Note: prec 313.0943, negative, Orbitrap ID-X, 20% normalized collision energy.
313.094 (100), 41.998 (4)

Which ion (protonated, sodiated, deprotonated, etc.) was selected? [M-H]-. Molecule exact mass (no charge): 314.1015. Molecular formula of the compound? C15H14N4O4. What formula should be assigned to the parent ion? C15H13N4O4-. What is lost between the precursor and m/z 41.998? C14H13N3O3. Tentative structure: O=C1CC2(CN1)CN(C(=O)c1ccc(-c3noc(=O)[nH]3)cc1)C2.
